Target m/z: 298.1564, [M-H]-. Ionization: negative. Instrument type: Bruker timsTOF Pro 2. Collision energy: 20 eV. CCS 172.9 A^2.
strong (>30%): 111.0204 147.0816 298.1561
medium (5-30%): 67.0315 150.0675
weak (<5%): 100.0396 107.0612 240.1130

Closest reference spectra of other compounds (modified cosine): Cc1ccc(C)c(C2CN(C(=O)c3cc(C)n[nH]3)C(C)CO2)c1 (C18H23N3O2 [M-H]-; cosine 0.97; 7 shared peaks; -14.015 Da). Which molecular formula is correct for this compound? C17H21N3O2. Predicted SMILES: Cc1ccc(C)c(C2CN(C(=O)c3cc[nH]n3)C(C)CO2)c1.
